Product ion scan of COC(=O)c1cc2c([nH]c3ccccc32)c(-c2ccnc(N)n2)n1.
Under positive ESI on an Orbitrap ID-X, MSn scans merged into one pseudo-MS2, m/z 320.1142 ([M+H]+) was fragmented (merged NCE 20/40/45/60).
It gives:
**5–30 %** 206.071	218.071	233.082	250.108	306.099 [C16H12N5O2+]
**> 30 %** 260.093 [C15H10N5+]	278.104 [C15H12N5O+]	320.114 [C17H14N5O2+]
